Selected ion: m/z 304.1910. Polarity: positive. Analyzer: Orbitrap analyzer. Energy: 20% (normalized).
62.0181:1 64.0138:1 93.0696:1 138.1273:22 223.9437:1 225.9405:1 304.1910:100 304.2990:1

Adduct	[M]+
Formula	C18H26NO3+
Class	Alkaloids and derivatives > Tropane alkaloids
Name	Methylatropine
Smiles	C[N+]1(C)C2CCC1CC(OC(=O)C(CO)c1ccccc1)C2
